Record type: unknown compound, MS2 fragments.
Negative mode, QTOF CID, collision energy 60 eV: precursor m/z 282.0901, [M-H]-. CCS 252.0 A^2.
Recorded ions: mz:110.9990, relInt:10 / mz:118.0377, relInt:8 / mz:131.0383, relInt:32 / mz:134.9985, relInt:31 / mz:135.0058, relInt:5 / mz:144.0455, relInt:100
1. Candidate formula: C14H18ClNO3
2. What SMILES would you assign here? CC(C)(C)CN(CC(=O)O)C(=O)c1cccc(Cl)c1
